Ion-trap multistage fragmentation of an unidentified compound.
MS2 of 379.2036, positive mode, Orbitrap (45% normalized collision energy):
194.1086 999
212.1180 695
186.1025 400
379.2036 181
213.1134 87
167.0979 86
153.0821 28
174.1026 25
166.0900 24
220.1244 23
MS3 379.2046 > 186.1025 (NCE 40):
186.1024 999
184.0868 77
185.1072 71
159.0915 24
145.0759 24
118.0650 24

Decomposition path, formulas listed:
C21H24FN6+ -(C10H12FN3)-> C11H12N3+
Adduct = [M+H]+
Formula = C21H23FN6
Smiles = c12cc(C#N)c(N3CCN(c4nc(C5CC5)nc(C)c4F)CC3)nc1CCC2
